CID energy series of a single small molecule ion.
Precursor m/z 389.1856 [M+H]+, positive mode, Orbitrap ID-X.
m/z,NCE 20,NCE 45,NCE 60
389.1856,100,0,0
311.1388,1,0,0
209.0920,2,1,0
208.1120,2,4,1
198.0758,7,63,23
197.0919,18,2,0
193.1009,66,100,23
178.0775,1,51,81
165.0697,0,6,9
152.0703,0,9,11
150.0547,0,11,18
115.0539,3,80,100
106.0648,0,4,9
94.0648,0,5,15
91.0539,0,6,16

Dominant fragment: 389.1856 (C24H25N2O3+) at low energy, 115.0539 (C9H7+) at high energy.
fragments	197.0919 C9H13N2O3+; 193.1009 C15H13+; 178.0775 C14H10+; 152.0703 C8H10NO2+; 150.0547 C8H8NO2+; 115.0539 C9H7+; 94.0648 C6H8N+; 91.0539 C7H7+
formula	C24H24N2O3
name	2-[2-(oxan-4-yl)-1,3-oxazole-4-carbonyl]-4-phenyl-1,2,3,4-tetrahydroisoquinoline
smiles	O=C(c1coc(C2CCOCC2)n1)N1Cc2ccccc2C(c2ccccc2)C1
